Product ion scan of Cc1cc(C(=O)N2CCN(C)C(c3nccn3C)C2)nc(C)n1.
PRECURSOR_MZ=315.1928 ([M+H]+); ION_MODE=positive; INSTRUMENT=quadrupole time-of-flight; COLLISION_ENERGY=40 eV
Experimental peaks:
+++ (> 30 %): 83.0604 98.0842
++ (5–30 %): 97.0765 190.0983 233.1401
+ (≤ 5 %): 107.0605 176.0827 215.1289
